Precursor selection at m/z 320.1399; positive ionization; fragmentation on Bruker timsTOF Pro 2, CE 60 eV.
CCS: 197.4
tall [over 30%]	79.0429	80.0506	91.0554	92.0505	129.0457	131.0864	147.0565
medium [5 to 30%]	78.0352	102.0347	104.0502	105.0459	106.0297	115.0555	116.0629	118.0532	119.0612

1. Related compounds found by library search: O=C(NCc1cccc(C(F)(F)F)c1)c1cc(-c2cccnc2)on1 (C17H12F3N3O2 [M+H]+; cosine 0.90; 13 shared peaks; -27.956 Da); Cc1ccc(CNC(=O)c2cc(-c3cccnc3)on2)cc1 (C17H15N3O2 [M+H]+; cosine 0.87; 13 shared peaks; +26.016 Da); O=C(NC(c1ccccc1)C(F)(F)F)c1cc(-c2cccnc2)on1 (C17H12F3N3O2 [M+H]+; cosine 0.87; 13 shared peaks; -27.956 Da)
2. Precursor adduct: [M+H]+
3. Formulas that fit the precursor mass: C8H22FN5O5S (+0.2 ppm), C19H17N3O2 (+1.7 ppm), C9H18FN9OS (-4.0 ppm); 43 CHNOPSFCl formulas within 10 ppm
4. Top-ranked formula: C19H17N3O2
5. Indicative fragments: 91.0554 = benzyl/tropylium
6. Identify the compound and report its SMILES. O=C(NCc1ccc2c(c1)CCC2)c1cc(-c2cccnc2)on1
